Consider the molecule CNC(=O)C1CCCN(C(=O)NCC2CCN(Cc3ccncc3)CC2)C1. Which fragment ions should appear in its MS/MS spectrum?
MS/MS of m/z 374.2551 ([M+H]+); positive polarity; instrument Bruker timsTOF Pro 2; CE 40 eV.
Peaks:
84.0811; 7 = C5H10N+ / 92.0493; 4 = C6H6N+ / 112.0761; 9 = C6H10NO+ / 114.0914; 4 = C6H12NO+ / 125.1076; 2 = C7H13N2+ / 135.0917; 2 = C8H11N2+ / 139.0866; 3 = C7H11N2O+ / 143.1182; 36 = C7H15N2O+ / 153.1022; 3 = C8H13N2O+ / 189.1390; 11 = C12H17N2+ / 232.1449; 100 = C13H18N3O+
CCS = 188.9
